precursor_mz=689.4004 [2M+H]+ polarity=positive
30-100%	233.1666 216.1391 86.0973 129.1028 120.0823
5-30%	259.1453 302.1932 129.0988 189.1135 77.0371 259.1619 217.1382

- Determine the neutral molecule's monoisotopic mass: 344.1961
- What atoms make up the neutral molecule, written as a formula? C17H24N6O2
- Characteristic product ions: 86.0973 = leucine/isoleucine immonium; 77.0371 = phenyl
- Can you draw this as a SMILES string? CC(C)CC(NC(N)=O)C(=O)NCc1ccc(Cn2cncn2)cc1
- Instrument: Bruker timsTOF Pro 2
- Which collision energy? 60 eV
- Collision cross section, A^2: 252.2
